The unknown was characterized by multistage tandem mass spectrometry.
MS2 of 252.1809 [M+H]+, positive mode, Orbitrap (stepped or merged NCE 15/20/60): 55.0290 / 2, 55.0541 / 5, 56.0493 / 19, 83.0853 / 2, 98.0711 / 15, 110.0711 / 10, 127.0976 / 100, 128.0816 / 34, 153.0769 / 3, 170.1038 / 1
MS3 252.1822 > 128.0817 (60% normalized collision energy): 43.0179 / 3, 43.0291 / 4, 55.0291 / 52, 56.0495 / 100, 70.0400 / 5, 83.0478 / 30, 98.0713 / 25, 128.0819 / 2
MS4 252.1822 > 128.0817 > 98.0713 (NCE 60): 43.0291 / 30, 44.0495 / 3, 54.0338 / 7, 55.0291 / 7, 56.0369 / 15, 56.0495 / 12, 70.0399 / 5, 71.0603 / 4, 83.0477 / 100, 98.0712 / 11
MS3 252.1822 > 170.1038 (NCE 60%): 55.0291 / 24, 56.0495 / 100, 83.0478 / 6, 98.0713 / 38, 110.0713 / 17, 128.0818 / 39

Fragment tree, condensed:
C12H22N5O+ -(C6H10)-> C6H12N5O+
FORMULA: C12H21N5O
SMILES: CCc1n[nH]c(CNC(=O)NC2(C)CCCC2)n1
